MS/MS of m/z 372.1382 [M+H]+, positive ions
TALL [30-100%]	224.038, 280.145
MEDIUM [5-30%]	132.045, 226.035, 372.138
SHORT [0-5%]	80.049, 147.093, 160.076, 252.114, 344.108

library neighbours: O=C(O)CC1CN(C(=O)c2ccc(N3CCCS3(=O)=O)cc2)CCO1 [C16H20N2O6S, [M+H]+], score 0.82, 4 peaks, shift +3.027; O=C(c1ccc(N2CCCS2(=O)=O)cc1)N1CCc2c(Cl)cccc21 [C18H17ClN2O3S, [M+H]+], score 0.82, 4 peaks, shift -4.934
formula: C19H21N3O3S
name: 2-{4-[2-(pyridin-4-yl)pyrrolidine-1-carbonyl]phenyl}-1lambda6,2-thiazolidine-1,1-dione
smiles: O=C(c1ccc(N2CCCS2(=O)=O)cc1)N1CCCC1c1ccncc1
instrument: Bruker timsTOF Pro 2
collision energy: 40 eV
ccs: 177.5
